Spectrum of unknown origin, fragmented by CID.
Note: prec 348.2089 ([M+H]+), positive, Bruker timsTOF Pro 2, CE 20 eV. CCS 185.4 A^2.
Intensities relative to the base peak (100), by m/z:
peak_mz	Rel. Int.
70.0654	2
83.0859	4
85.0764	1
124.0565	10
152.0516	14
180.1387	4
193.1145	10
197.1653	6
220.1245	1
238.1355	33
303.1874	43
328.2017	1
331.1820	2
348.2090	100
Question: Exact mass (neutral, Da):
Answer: 347.2009
Question: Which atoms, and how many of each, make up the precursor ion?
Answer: C19H27FN3O2+
Question: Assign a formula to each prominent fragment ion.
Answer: 303.1874 C18H24FN2O+, 238.1355 C12H17FN3O+, 197.1653 C11H21N2O+, 193.1145 C11H14FN2+, 180.1387 C11H18NO+, 152.0516 C8H7FNO+, 124.0565 C7H7FN+, 83.0859 C6H11+
Question: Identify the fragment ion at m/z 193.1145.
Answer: C11H14FN2+
Question: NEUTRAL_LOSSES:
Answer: CH3NO (formamide (or NH3 + CO)) to 303.1874
Question: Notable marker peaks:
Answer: 70.0654 = pyrrolinium (proline/pyrrolidine immonium)
Question: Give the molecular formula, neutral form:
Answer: C19H26FN3O2
Question: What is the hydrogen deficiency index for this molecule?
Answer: 8
Question: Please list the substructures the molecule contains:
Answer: amide; secondary amine; benzene ring; pyrrolidine; aryl fluoride
Question: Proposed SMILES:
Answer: NC(=O)C(NC1CCN(C(=O)C2CCCCC2)C1)c1ccc(F)cc1
